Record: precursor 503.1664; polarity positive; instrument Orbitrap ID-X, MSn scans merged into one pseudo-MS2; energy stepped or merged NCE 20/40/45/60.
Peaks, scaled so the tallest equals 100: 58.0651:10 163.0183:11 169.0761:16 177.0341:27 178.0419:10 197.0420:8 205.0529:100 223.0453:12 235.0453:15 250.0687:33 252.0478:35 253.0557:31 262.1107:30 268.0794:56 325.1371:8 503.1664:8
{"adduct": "[M+H]+", "candidate_formulas": "C28H27ClN4OS (-0.6 ppm), C12H33Cl2N8O7P (+0.9 ppm), C19H31N6O4PS2 (+1.1 ppm), C17H30Cl2F2N8OS (-3.4 ppm); 221 CHNOPSFCl formulas within 5 ppm", "formula": "C28H27ClN4OS", "smiles": "Cc1ccc(NCCN(C)CCNc2ccnc3cc(Cl)ccc23)c2c(=O)c3ccccc3sc12"}
